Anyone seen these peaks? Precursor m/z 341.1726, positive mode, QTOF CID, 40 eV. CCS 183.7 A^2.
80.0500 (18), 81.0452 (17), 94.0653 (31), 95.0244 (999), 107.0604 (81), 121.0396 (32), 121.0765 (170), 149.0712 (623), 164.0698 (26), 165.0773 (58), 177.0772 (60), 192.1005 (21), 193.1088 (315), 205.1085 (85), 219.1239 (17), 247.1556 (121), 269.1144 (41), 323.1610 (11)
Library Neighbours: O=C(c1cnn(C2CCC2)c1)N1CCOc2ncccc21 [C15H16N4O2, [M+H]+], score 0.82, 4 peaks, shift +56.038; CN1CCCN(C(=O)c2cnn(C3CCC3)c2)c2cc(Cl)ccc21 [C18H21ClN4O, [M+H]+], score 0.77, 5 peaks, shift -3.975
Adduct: [M+H]+
Neutral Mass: 340.1648
Formula: C17H20N6O2
Smiles: CCn1c(C)cc2[nH]nc(NC(=O)c3ccnn3C3CCC3)c2c1=O
Name: 1-cyclobutyl-N-{5-ethyl-6-methyl-4-oxo-1H,4H,5H-pyrazolo[4,3-c]pyridin-3-yl}-1H-pyrazole-5-carboxamide
